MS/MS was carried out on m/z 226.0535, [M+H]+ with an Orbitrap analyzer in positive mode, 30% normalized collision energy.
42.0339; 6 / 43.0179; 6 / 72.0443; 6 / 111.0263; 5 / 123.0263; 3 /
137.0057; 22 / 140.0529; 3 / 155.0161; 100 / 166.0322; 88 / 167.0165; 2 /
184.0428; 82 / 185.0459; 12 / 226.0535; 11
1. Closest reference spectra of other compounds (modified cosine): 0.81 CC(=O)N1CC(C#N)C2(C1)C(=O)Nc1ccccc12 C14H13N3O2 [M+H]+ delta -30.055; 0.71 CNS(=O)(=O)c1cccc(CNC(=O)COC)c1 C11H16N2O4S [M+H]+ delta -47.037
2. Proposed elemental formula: C10H11NO3S
3. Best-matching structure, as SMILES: CC(=O)N1CCc2sc(C(=O)O)cc2C1
